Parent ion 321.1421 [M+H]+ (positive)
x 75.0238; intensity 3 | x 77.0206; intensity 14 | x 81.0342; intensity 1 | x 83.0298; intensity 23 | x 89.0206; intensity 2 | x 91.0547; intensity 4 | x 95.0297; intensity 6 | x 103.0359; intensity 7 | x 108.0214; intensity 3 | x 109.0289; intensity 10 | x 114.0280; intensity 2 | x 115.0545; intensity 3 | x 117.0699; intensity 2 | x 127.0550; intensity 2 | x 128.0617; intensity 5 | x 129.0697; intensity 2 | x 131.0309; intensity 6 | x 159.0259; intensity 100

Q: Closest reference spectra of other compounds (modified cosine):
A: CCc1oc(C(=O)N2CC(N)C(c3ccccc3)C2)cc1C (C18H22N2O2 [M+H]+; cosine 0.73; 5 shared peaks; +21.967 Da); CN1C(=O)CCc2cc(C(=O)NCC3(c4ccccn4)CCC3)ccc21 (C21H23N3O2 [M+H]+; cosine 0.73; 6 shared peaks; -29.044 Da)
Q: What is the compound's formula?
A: C17H18F2N2O2
Q: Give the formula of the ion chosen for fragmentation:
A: C17H19F2N2O2+
Q: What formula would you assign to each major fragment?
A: 159.0259 C7H5F2O2+; 109.0289 C6H5O2+; 103.0359 C5H5F2+
Q: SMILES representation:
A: Cc1cc(C(F)F)oc1C(=O)N1CC(N)C(c2ccccc2)C1
Q: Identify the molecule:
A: (3S,4R)-1-[5-(difluoromethyl)-3-methylfuran-2-carbonyl]-4-phenylpyrrolidin-3-amine
Q: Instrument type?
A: Bruker timsTOF Pro 2
Q: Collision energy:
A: 60 eV
Q: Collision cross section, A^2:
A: 177.3
